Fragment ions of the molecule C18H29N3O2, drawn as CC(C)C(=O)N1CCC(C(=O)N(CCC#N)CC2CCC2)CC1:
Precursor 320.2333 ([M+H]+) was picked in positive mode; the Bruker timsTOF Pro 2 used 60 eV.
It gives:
strong (>30%): 84.081 112.076 94.065
medium (5-30%): 77.039 82.065 93.057 68.049
weak (<5%): 69.034
CCS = 175.2
